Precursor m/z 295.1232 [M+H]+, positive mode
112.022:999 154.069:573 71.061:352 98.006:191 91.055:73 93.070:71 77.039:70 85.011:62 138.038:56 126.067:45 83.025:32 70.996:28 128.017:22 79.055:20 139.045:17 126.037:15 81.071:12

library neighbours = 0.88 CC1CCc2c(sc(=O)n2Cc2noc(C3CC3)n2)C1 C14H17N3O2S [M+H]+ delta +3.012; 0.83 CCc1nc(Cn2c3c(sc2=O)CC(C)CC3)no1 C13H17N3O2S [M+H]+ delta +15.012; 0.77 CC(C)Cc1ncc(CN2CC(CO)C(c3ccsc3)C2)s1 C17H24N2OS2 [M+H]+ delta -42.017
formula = C13H18N4O2S
smiles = CC1CCc2c(sc(=O)n2Cc2nc(N(C)C)no2)C1
instrument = Bruker timsTOF Pro 2
collision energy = 60 eV
ccs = 239.4
